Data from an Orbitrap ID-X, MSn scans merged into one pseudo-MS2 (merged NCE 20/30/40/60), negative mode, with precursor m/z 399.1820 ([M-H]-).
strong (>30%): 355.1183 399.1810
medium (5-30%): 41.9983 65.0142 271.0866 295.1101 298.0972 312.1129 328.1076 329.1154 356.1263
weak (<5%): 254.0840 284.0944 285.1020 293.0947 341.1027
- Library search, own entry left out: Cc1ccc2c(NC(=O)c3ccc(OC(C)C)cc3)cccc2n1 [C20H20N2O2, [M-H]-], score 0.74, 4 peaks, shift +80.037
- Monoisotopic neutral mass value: 400.1899
- Neutral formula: C24H24N4O2
- Interpreted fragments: 356.1263 C21H16N4O2-, 355.1183 C21H15N4O2-, 312.1129 C20H14N3O-, 271.0866 C18H11N2O-, 65.0142 C3HN2-
- Functional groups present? alcohol, nitrile, benzene ring, pyrazole
- Proposed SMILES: Cc1[nH]nc2c1C(c1cc(CO)cc(-c3ccccc3)c1)(C(C)C)C(C#N)=C(N)O2
- Compound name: SHIN1
